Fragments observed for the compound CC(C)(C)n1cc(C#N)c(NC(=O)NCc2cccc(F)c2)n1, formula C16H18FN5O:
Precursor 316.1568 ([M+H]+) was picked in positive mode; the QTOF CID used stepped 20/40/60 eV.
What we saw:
83.0294: 9 / 109.0452: 100 = C7H6F+ / 260.0946: 44 = C12H11FN5O+ / 316.1573: 35 = C16H19FN5O+
